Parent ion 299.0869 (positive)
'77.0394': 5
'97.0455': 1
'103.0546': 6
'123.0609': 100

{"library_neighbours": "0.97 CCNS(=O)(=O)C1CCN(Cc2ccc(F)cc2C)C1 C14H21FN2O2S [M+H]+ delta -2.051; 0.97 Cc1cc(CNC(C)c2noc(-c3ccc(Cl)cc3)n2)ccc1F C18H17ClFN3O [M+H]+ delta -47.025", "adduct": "[M+H]+", "formula": "C13H15FN2O3S", "fragments": "123.0609 C8H8F+; 103.0546 C8H7+", "smiles": "Cc1cc(CNS(=O)(=O)Cc2nocc2C)ccc1F", "instrument": "Bruker timsTOF Pro 2", "collision_energy": "40 eV", "ccs": "163.6"}
